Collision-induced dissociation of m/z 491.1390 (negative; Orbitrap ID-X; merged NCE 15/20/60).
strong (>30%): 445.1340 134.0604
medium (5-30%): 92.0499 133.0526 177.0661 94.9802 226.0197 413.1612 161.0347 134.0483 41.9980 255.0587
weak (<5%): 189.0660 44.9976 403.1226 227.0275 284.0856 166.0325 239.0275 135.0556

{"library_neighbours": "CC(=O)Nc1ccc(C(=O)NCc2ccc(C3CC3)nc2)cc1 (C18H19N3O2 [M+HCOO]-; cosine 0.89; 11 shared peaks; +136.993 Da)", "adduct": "[M+HCOO]-", "neutral_mass": "446.1413", "formula": "C24H22N4O3S", "precursor_ion": "C25H23N4O5S-", "fragments": "445.1340 C24H21N4O3S-; 413.1612 C24H21N4O3-; 177.0661 C9H9N2O2-; 134.0604 C8H8NO-; 92.0499 C6H6N-", "groups": "amide, lactam, benzene ring, pyridine", "smiles": "S1c2cc(CNC(=O)c3ccc(NC(C)=O)cc3)ccc2N(CC)C(=O)c2cccnc21", "name": "4-ACETAMIDO-N-[(6-ETHYL-5-OXO-5,6-DIHYDROPYRIDO[2,3-B][1,5]BENZOTHIAZEPIN-9-YL)METHYL]BENZAMIDE"}
